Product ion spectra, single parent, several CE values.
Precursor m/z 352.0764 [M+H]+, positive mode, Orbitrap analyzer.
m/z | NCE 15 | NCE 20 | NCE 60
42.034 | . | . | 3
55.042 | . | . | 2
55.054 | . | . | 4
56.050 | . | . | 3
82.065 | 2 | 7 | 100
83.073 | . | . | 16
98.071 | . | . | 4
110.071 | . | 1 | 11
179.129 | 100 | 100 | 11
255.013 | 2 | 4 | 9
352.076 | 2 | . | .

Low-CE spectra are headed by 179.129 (C9H15N4+); high-CE spectra are headed by 82.065 (C5H8N+).
1. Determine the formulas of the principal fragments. 179.129 C9H15N4+; 110.071 C5H8N3+; 83.073 C5H9N+; 82.065 C5H8N+
2. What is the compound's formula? C14H18BrN5O
3. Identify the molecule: 3-bromo-4-({1-[(4,5-dimethyl-4H-1,2,4-triazol-3-yl)methyl]pyrrolidin-3-yl}oxy)pyridine
4. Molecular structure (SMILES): Cc1nnc(CN2CCC(Oc3ccncc3Br)C2)n1C
